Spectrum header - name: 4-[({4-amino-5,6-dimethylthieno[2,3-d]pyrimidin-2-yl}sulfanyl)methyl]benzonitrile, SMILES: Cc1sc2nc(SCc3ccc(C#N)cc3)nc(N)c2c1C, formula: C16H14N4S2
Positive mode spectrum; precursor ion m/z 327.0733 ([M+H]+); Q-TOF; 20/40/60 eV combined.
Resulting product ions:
"peak_mz","rel. int."
"327.0752","100"
"211.0242","57"
"210.0162","3"
"178.0440","3"
"153.0486","26"
"152.0410","41"
"151.0333","16"
"137.0176","16"
"119.0610","9"
"116.0502","20"
"89.0394","6"
CCS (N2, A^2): 179.3
